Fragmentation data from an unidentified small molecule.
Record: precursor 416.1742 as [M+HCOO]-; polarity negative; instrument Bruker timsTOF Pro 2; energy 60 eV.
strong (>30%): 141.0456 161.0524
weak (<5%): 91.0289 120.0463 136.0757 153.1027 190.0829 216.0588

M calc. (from [M+HCOO]-): 416.1742 - 44.9982 = 371.1760 Da
Of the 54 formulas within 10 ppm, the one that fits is C19H22FN5O2 (+0.7 ppm, RDBE 11).
Peak-by-peak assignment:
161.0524 C9H6FN2-, loss of C11H17N3O4
141.0456 C9H5N2-, loss of C11H18FN3O4
Each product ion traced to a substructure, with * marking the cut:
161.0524 *c1ccc(-n2ccnc2)c(F)c1
141.0456 *c1ccc(-n2ccnc2)c(*)c1
So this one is 1-(2-cyclopropyl-6-oxopiperidin-3-yl)-3-{[3-fluoro-4-(1H-imidazol-1-yl)phenyl]methyl}urea, C19H22FN5O2, with SMILES C1(C2NC(=O)CCC2NC(=O)NCc2ccc(-n3ccnc3)c(F)c2)CC1.
